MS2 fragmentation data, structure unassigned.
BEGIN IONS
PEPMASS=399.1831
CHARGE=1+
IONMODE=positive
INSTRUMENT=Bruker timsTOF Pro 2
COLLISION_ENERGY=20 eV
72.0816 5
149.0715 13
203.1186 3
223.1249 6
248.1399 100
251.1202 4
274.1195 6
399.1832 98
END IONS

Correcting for [M+H]+, the parent compound comes out at 399.1831 - 1.0073 = 398.1758 Da.
Mass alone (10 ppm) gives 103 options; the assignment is C21H23FN4O3, error +1.0 ppm, RDBE 12.
Assign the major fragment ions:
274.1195 C14H16N3O3+, loss of C7H8FN
251.1202 C13H16FN2O2+, loss of C8H8N2O
223.1249 C12H16FN2O+, loss of C9H8N2O2
149.0715 C8H9N2O+, loss of C13H15FN2O2
72.0816 C4H10N+, loss of C17H14FN3O3
Q: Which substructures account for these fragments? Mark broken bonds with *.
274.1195 *C(=O)NC(CCC)C(=O)Nc1ccc2nc(C)oc2c1
251.1202 *C(=O)C(CCC)NC(=O)NCc1ccc(F)cc1
223.1249 *C(CCC)NC(=O)NCc1ccc(F)cc1
149.0715 *Nc1ccc2nc(C)oc2c1
So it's CCCC(NC(=O)NCc1ccc(F)cc1)C(=O)Nc1ccc2nc(C)oc2c1, which fits C21H23FN4O3.
